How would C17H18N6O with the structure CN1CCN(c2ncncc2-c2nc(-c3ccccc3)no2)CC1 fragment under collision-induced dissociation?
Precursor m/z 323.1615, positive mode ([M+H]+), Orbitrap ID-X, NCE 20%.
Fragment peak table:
58.0650 27
70.0650 152
86.0599 21
146.0711 43
148.0504 54
162.0661 34
166.0610 338
177.1134 66
205.1083 286
266.1037 179
323.1612 999
